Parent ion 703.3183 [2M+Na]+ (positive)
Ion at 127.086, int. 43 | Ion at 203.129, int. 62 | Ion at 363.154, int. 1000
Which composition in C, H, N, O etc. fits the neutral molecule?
C17H20N6O2
MS2 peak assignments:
363.154 C17H20N6NaO2+
Functional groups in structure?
amide; piperidine; furan; pyrazole
Tentative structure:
CCn1cnnc1C1CCN(C(=O)c2cc(-c3ccco3)[nH]n2)CC1
Instrument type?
Bruker timsTOF Pro 2
Energy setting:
60 eV
CCS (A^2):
257.7
